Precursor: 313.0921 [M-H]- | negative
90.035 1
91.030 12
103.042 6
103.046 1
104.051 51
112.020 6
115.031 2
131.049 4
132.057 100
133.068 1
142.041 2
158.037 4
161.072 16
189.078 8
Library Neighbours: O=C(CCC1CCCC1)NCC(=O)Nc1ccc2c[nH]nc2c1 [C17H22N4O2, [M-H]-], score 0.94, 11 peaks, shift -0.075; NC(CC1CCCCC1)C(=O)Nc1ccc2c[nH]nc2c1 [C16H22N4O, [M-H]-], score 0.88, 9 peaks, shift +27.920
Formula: C13H13F3N4O2
Fragments: 189.078 C9H9N4O-; 132.057 C7H6N3-; 112.020 C5H3FNO-; 104.051 C4H7FNO-
Smiles: O=C(CCC(F)(F)F)NCC(=O)Nc1ccc2c[nH]nc2c1
Instrument: Bruker timsTOF Pro 2
Collision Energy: 60 eV
Ccs: 173.3
